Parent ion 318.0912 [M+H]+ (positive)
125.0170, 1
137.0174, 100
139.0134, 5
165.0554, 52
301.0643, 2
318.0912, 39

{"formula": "C15H15N3O3S", "precursor_ion": "C15H16N3O3S+", "fragments": "165.0554 C9H9O3+; 137.0174 C6H5N2S+", "smiles": "COc1ccc(OC)c(C(=O)NCc2cn3ccsc3n2)c1", "instrument": "Bruker timsTOF Pro 2", "collision_energy": "20 eV", "ccs": "175.1"}
